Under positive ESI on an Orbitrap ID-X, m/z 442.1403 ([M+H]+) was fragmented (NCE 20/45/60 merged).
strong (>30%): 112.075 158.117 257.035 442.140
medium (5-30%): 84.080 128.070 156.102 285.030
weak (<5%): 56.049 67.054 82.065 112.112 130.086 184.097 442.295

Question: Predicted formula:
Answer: C20H22F3N3O3S
Question: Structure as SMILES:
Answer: c1cc(Nc2nc(CC(=O)N3CCC(C(=O)OCC)CC3)cs2)cc(C(F)(F)F)c1
